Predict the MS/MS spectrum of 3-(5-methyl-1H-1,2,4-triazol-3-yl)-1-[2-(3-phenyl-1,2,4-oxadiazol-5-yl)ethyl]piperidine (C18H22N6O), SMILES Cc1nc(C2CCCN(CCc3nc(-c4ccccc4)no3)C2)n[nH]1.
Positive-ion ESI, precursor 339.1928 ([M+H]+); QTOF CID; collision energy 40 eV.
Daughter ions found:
96.081 3;
110.072 8;
136.088 25;
151.098 3;
179.130 100
